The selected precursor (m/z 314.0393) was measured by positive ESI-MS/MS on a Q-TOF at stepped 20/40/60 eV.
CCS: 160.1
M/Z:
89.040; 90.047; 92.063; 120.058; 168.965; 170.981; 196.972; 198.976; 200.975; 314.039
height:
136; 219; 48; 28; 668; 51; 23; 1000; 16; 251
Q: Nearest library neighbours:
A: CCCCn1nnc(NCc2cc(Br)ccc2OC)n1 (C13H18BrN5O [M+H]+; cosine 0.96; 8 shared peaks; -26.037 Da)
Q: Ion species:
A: [M+H]+
Q: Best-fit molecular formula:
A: C13H16BrNO3
Q: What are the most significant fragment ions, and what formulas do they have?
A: 198.976 C8H8BrO+, 168.965 C7H6Br+, 90.047 C7H6+
Q: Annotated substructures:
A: carboxylic acid; methoxy; tertiary amine; benzene ring; pyrrolidine; aryl bromide
Q: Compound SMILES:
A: COc1ccc(Br)cc1CN1CCCC1C(=O)O
